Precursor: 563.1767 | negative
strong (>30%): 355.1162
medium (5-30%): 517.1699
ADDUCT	[M+HCOO]-
CANDIDATE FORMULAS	C26H30O11 (-0.6 ppm), C15H32ClF4N6O5P (-2.2 ppm), C20H31F5N4O2S2 (-4.6 ppm); 230 CHNOPSFCl formulas within 5 ppm
FORMULA	C26H30O11
PRECURSOR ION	C27H31O13-
FRAGMENTS	517.1699 C26H29O11-
NEUTRAL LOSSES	CH2O2 (formic acid from the adduct) to 517.1699
CLASS	Phenylpropanoids and polyketides > Flavonoids > Flavonoid glycosides
NP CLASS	Shikimates and Phenylpropanoids > Flavonoids > Dihydroflavonols
NAME	Phellamurin
SMILES	OC1C(=O)c2c(O)cc(OC3OC(CO)C(O)C(O)C3O)c(CC=C(C)C)c2OC1c1ccc(O)cc1
MAIN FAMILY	Rutaceae
INSTRUMENT	Orbitrap ID-X
COLLISION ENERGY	NCE 15%
